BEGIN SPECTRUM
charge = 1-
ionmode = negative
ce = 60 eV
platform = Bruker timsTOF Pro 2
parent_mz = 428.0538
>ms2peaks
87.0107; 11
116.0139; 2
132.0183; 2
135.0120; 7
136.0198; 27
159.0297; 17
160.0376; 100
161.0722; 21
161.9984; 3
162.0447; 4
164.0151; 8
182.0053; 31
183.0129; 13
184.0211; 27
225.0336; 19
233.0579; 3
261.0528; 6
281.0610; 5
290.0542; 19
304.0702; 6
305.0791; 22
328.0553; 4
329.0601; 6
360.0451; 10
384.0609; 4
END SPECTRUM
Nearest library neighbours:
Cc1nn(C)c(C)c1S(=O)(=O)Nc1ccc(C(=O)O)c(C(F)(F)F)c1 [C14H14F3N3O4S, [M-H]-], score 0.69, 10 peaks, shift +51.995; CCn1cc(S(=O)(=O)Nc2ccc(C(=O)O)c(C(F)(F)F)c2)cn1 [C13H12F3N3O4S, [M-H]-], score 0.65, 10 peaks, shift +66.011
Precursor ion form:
[M-H]-
Neutral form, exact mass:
429.0606
Which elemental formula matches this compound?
C17H14F3N3O5S
Elucidated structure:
Cn1c(=O)n(C)c2cc(S(=O)(=O)Nc3ccc(C(=O)O)c(C(F)(F)F)c3)ccc21
Identify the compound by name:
4-(1,3-dimethyl-2-oxo-2,3-dihydro-1H-1,3-benzodiazole-5-sulfonamido)-2-(trifluoromethyl)benzoic acid
